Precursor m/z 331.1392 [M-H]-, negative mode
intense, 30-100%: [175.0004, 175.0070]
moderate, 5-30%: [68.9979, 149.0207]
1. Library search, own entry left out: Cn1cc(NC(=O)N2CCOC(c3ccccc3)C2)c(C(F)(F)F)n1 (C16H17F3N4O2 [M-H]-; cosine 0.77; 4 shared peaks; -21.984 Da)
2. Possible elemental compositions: C14H19F3N4O2 (+1.4 ppm), C20H17FN4 (+8.3 ppm), C12H18F6N4 (+8.8 ppm), C9H17F5N8 (-9.5 ppm), C12H27ClFN2O3P (+9.9 ppm); 52 CHNOPSFCl formulas within 10 ppm
3. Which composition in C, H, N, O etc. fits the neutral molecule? C14H19F3N4O2
4. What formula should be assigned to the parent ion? C14H18F3N4O2-
5. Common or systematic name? 3-(cyclopropylmethyl)-N-[1-methyl-3-(trifluoromethyl)-1H-pyrazol-4-yl]morpholine-4-carboxamide
6. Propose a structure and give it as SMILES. O1CCN(C(=O)Nc2cn(C)nc2C(F)(F)F)C(CC2CC2)C1
7. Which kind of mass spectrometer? Bruker timsTOF Pro 2
8. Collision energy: 60 eV
9. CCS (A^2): 175.4
